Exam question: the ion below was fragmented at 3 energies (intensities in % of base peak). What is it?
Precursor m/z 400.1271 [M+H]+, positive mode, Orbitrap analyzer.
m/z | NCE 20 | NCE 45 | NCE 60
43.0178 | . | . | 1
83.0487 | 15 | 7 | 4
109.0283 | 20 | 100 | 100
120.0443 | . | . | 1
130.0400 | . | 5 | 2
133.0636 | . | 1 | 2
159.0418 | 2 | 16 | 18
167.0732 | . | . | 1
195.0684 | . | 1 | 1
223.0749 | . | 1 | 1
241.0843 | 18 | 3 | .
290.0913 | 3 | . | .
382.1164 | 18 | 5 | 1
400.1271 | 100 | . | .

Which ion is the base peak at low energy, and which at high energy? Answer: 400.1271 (C21H17F3N3O2+) and 109.0283 (C6H5O2+), respectively.
fragments	382.1164 C21H15F3N3O+, 159.0418 C8H6F3+, 109.0283 C6H5O2+, 83.0487 C5H7O+
formula	C21H16F3N3O2
name	NP-G2-044
smiles	Cc1occc1C(=O)Nc1nn(Cc2ccc(C(F)(F)F)cc2)c2ccccc12
